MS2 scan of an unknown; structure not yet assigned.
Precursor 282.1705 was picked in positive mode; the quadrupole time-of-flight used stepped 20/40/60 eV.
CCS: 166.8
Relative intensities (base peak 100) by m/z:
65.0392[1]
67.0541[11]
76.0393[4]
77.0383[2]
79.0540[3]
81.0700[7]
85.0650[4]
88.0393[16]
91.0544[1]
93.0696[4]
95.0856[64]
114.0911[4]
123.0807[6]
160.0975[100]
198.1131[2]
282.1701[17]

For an [M+H]+ ion, the uncharged species has mass 282.1705 - 1.0073 = 281.1632 Da.
My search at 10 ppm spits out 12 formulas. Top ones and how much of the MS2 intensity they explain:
C15H23NO4 +1.8 ppm, 100%
C12H24FNO5 -2.2 ppm, 55%
C9H24N5O3P +5.5 ppm, 93%
C8H20FN7O3 +7.3 ppm, 93%
Going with C15H23NO4 here - most fragments fit it, +1.8 ppm off, RDBE 5.
Which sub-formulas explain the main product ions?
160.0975 C7H14NO3+, loss of C8H10O
123.0807 C8H11O+, loss of C7H13NO3
114.0911 C6H12NO+, loss of C9H12O3
95.0856 C7H11+, loss of C8H13NO4
93.0696 C7H9+, loss of C8H15NO4
88.0393 C3H6NO2+, loss of C12H18O2
85.0650 C5H9O+, loss of C10H15NO3
81.0700 C6H9+, loss of C9H15NO4
67.0541 C5H7+, loss of C10H17NO4
Q: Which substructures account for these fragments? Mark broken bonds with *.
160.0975 *N(CC(=O)O)C1CCOCC1
123.0807 *C(=O)CC1=CCCCC1
114.0911 *CN(*)C1CCOCC1
95.0856 *CC1=CCCCC1
These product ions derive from O=C(O)CN(C(=O)CC1=CCCCC1)C1CCOCC1, molecular formula C15H23NO4.
